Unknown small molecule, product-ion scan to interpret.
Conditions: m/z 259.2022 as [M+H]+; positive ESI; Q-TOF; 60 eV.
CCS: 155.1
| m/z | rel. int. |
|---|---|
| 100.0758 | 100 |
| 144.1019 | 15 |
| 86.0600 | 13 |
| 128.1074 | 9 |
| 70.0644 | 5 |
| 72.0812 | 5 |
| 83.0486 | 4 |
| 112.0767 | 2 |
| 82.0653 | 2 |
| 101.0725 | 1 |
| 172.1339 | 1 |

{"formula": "C13H26N2O3", "smiles": "COC1CC(CO)N(CCCN2CCOCC2)C1"}
